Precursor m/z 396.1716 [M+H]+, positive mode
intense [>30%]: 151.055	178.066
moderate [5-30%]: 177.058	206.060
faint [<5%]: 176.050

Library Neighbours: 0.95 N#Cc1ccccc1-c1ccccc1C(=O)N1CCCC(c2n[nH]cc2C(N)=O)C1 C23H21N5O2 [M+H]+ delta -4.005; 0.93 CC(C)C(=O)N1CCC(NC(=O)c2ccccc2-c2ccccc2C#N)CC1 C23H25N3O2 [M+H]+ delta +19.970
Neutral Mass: 395.1634
Formula: C25H21N3O2
Fragments: 206.060 C14H8NO+, 178.066 C13H8N+, 177.058 C13H7N+, 151.055 C12H7+
Groups: amide, lactam, nitrile, benzene ring
Smiles: Cc1cc(NC(=O)c2ccccc2-c2ccccc2C#N)ccc1N1CCCC1=O
Instrument: Bruker timsTOF Pro 2
Collision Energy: 60 eV
Ccs: 187.6
